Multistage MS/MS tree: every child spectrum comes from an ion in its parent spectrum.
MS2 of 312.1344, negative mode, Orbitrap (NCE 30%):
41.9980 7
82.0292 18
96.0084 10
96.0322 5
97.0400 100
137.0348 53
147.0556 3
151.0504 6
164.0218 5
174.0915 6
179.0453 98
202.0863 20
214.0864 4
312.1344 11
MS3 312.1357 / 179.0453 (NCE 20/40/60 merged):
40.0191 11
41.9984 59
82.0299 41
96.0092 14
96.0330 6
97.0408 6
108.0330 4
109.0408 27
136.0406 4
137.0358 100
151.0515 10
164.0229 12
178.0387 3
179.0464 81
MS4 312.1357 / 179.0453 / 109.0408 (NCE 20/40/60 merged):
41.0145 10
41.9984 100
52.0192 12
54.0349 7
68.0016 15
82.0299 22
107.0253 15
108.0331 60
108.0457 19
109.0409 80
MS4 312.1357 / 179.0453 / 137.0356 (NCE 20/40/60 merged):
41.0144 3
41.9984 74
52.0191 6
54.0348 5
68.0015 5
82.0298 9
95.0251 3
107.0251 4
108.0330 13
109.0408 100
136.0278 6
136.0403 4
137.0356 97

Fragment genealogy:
C17H18N3O3-, minus C9H11N gives C8H7N2O3-, minus C3H2O2 gives C5H5N2O-
C17H18N3O3-, minus C9H11N gives C8H7N2O3-, minus C2H2O gives C6H5N2O2-
Which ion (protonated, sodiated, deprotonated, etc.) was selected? [M-H]-
So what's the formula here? C17H19N3O3
Compound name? 1-(4-ethylphenyl)-N-(5-methyl-1,2-oxazol-3-yl)-5-oxopyrrolidine-3-carboxamide
Elucidated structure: c1c(NC(=O)C2CC(=O)N(c3ccc(CC)cc3)C2)noc1C
